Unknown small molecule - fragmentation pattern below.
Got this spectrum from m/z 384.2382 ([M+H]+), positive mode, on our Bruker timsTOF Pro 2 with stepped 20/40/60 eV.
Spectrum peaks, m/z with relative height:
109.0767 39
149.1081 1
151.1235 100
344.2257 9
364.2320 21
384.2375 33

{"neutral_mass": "383.2297", "precursor_ion": "C19H29F3N5+", "neutral_losses": "FH (hydrogen fluoride) to 364.2320", "formula": "C19H28F3N5", "smiles": "CCCn1nc(C)c(CN(C)CC2CCc3nc(C(F)(F)F)cn3C2)c1C"}
